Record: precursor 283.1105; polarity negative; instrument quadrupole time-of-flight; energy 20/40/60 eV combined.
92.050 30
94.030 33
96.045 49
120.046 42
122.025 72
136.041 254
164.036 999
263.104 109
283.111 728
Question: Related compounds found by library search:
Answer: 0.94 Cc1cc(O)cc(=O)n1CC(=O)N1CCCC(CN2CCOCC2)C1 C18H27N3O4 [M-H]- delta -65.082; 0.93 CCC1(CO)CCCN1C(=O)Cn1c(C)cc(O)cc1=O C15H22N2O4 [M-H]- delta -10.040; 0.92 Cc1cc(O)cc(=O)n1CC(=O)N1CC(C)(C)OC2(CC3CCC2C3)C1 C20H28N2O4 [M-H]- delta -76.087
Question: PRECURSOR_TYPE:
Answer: [M-H]-
Question: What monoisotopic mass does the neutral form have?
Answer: 284.1172
Question: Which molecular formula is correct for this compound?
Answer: C13H17FN2O4
Question: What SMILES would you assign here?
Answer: Cc1cc(O)cc(=O)n1CC(=O)N1CC(F)CC1CO
